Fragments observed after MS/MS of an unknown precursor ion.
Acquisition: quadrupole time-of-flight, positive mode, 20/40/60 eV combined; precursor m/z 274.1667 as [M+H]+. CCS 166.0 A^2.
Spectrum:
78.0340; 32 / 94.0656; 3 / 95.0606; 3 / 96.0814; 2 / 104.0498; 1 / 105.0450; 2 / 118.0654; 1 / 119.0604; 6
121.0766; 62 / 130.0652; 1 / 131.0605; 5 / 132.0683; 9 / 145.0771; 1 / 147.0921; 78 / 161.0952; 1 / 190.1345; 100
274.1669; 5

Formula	C14H19N5O
Smiles	Cc1noc(C(C)N2CCN(c3ccccn3)CC2)n1
